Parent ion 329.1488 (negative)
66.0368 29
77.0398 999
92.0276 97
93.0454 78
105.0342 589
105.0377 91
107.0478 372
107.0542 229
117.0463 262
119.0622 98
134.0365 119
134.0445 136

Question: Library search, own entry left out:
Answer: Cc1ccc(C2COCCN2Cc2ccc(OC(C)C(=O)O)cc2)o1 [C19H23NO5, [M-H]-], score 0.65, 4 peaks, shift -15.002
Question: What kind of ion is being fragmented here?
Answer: [M-H]-
Question: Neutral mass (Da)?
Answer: 330.1555
Question: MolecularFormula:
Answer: C16H21F3N2O2
Question: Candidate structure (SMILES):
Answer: CC1(C)CN(CC(F)(F)F)CCN1C(=O)Cc1ccc(O)cc1
Question: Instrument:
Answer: Bruker timsTOF Pro 2
Question: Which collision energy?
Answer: 60 eV
Question: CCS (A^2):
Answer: 178.2
